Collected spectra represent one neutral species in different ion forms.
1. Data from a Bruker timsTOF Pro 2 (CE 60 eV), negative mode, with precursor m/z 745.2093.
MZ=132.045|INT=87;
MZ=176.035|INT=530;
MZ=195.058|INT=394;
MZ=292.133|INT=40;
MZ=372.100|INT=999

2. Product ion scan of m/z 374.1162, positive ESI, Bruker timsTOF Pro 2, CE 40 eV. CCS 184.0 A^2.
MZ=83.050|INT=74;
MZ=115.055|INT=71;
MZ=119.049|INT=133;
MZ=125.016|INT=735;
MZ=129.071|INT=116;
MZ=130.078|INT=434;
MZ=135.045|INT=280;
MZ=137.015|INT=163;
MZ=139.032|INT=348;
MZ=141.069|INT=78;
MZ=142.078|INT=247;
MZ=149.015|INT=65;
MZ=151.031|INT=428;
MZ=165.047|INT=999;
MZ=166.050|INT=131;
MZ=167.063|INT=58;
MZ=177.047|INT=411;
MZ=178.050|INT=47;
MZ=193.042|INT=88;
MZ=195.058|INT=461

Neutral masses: 373.1083 from 745.2093 as [2M-H]-; 373.1089 from 374.1162 as [M+H]+.
FORMULA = C20H20ClNO4
FRAGMENTS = from the [2M-H]- precursor, 372.100 C20H19ClNO4-, 292.133 C19H18NO2-, 195.058 C11H12ClO-, 176.035 C9H6NO3-, 132.045 C8H6NO-
SMILES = O=C(O)c1cccc(CNC(=O)C2(c3cccc(Cl)c3)CCOCC2)c1
NAME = 3-({[4-(3-chlorophenyl)oxan-4-yl]formamido}methyl)benzoic acid
